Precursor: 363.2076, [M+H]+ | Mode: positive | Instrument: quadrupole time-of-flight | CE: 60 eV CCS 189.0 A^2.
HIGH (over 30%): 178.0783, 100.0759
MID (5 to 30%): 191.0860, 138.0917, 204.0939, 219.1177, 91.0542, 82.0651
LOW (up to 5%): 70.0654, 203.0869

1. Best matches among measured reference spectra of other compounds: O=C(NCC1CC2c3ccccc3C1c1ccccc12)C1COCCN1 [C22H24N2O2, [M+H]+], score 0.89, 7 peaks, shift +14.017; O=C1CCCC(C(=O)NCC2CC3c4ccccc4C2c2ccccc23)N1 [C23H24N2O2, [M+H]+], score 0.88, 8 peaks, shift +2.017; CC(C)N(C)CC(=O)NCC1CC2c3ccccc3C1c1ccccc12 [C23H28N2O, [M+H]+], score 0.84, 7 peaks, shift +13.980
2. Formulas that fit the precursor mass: C23H26N2O2 (+2.5 ppm), C20H30N2O2S (-6.8 ppm), C14H29F3N2O5 (-7.0 ppm), C16H31FN4S2 (+8.0 ppm); 42 CHNOPSFCl formulas within 10 ppm
3. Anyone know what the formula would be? C23H26N2O2
4. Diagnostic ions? 91.0542 = benzyl/tropylium
5. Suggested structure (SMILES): NC1(C(=O)NCC2CC3c4ccccc4C2c2ccccc23)CCOCC1
6. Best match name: 4-amino-N-({tetracyclo[6.6.2.0^{2,7}.0^{9,14}]hexadeca-2,4,6,9,11,13-hexaen-15-yl}methyl)oxane-4-carboxamide
